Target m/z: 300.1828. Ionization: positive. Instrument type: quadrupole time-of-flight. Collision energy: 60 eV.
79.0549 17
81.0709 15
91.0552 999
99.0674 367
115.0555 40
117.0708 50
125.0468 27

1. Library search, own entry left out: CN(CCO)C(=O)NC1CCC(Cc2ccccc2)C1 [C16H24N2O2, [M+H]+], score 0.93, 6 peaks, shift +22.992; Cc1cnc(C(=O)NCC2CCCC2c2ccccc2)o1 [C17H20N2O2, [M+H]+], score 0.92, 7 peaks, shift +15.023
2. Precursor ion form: [M+H]+
3. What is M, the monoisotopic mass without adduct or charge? 299.1746
4. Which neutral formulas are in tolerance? C13H22FN5O2 (-0.8 ppm), C16H21N5O (+3.1 ppm), C11H27FN3O3P (-6.3 ppm); 15 CHNOPSFCl formulas within 10 ppm
5. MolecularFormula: C16H21N5O
6. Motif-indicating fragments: 91.0552 = benzyl/tropylium
7. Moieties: urea; benzene ring
8. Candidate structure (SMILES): Cn1ncnc1NC(=O)NC(c1ccccc1)C1CCCC1
